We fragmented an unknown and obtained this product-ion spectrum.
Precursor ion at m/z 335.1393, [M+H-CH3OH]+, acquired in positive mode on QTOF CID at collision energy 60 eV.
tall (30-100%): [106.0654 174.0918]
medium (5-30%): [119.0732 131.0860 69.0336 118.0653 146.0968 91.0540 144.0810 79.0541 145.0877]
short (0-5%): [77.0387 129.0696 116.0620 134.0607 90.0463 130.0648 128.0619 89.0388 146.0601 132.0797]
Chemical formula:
C21H22N2O4
What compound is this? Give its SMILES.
COC(=O)c1c(C)cccc1NC(=O)Cc1ccc(N2CCCC2=O)cc1
